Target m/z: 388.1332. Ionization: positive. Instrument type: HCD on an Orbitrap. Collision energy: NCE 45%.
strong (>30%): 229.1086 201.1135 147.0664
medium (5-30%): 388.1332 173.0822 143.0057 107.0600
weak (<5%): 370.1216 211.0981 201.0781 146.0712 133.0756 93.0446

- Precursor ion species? [M+H]+
- State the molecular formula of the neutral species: C19H19ClFN5O
- Putative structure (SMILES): O=C(NCc1ccc(F)c(Cl)c1)C1CCN(c2nnc3ccccn23)CC1
- Name: N-[(3-CHLORO-4-FLUOROPHENYL)METHYL]-1-{[1,2,4]TRIAZOLO[4,3-A]PYRIDIN-3-YL}PIPERIDINE-4-CARBOXAMIDE
